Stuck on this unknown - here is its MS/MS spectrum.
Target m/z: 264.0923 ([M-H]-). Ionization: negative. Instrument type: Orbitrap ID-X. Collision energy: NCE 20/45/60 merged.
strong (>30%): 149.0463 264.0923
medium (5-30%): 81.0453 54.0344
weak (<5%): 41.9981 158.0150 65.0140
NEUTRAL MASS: 265.0997
FRAGMENTS: 81.0453 C4H5N2-
DIAGNOSTIC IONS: 41.9981 = cyanate
FORMULA: C11H15N5OS
RDBE: 7
GROUPS: amide, pyrazole
SMILES: CC(C)Cc1nnc(NC(=O)c2ccnn2C)s1
